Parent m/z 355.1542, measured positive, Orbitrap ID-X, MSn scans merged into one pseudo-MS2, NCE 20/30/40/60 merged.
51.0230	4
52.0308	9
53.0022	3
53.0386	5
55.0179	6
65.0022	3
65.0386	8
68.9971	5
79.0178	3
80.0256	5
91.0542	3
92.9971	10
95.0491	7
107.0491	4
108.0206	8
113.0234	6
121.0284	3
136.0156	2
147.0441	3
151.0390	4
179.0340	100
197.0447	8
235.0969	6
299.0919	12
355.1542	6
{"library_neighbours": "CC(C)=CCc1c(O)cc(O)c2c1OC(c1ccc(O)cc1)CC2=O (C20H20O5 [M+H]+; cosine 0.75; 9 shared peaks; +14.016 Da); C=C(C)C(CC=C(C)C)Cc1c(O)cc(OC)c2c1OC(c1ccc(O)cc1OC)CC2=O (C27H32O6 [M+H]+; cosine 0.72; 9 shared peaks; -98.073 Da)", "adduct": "[M+H]+", "formula": "C21H22O5", "fragments": "299.0919 C17H15O5+, 179.0340 C9H7O4+, 108.0206 C6H4O2+, 65.0386 C5H5+, 52.0308 C4H4+", "class": "Flavonoids / Flavans", "np_class": "Shikimates and Phenylpropanoids; Flavonoids", "groups": "ketone, phenol, methoxy, benzene ring, prenyl", "smiles": "O=C1CC(c2ccc(O)cc2)Oc2c(CC=C(C)C)c(O)cc(OC)c21", "name": "Isoxanthohumol(Sophora)"}
